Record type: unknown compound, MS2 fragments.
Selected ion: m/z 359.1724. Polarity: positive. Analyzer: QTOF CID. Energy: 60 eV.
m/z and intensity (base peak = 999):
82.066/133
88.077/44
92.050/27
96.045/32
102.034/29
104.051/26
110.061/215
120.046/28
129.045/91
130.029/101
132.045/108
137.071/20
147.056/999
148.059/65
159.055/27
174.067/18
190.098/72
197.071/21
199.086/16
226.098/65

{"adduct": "[M+H]+", "formula": "C18H22N4O4", "groups": "amide, lactam, methoxy, benzene ring, pyrimidine", "smiles": "COCCN1CC(C(=O)N(C)Cc2nc3ccccc3c(=O)[nH]2)CC1=O", "name": "1-(2-methoxyethyl)-N-methyl-5-oxo-N-[(4-oxo-3,4-dihydroquinazolin-2-yl)methyl]pyrrolidine-3-carboxamide"}
